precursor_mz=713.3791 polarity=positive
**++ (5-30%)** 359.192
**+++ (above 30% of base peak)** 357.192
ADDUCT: [2M+H]+
FORMULA: C19H24N4O3
INSTRUMENT: Bruker timsTOF Pro 2
COLLISION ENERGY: 40 eV
CCS: 285.0
